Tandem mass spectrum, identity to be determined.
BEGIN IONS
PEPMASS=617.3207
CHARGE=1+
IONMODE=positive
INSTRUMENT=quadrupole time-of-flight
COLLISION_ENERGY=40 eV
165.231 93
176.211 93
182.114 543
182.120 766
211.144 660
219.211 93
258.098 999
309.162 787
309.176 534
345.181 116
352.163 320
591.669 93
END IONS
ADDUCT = [2M+H]+
FORMULA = C16H24N2O2S
SMILES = Cc1csc(CNC(=O)N2CCC(C3CCOCC3)C2)c1
NAME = N-[(4-methylthiophen-2-yl)methyl]-3-(oxan-4-yl)pyrrolidine-1-carboxamide
